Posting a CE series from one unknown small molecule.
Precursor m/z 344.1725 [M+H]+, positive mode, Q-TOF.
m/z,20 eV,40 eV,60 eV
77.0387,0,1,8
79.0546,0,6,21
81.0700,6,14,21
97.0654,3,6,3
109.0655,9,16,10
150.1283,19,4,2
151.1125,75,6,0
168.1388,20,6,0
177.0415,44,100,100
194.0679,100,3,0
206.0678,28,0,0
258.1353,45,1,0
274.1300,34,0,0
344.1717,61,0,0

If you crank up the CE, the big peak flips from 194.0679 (C7H8N5O2+) to 177.0415 (C7H5N4O2+).
{"fragments": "274.1300 C13H16N5O2+, 258.1353 C13H16N5O+, 206.0678 C8H8N5O2+, 194.0679 C7H8N5O2+, 177.0415 C7H5N4O2+, 168.1388 C10H18NO+, 151.1125 C10H15O+, 150.1283 C10H16N+", "formula": "C17H21N5O3", "smiles": "Cn1cnc2c(C(=O)N3CC4(CCC4)C3C3CCCO3)n[nH]c2c1=O"}
